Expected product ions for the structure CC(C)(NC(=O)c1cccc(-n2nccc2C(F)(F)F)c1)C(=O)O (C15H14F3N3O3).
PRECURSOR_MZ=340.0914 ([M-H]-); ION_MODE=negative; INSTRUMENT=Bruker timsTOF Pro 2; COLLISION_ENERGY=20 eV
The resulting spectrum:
m/z 340.092 intensidad 999 <C15H13F3N3O3->
m/z 296.102 intensidad 562 <C14H13F3N3O->
m/z 211.049 intensidad 359 <C10H6F3N2->
m/z 135.017 intensidad 147 <C4H2F3N2->
